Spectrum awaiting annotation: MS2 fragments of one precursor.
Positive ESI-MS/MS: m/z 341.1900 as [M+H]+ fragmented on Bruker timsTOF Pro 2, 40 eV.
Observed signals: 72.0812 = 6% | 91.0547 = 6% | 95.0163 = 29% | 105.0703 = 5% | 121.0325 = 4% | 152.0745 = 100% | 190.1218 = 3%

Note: [M+H]+ assumed; M = 341.1900 - 1.0073 = 340.1827 Da.
Formula: C17H28N2O3S, +1.9 ppm, RDBE 5 (one of 41 candidates at 10 ppm).
Fragment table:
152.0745 C5H14NO2S+, loss of C12H15NO
121.0325 C4H9O2S+, loss of C13H20N2O
95.0163 C2H7O2S+, loss of C15H22N2O
91.0547 C7H7+, loss of C10H22N2O3S; benzyl/tropylium
72.0812 C4H10N+, loss of C13H19NO3S
This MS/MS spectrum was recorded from CC(CS(C)(=O)=O)N(C)C(=O)NCC(C)(C)Cc1ccccc1, which has the formula C17H28N2O3S.
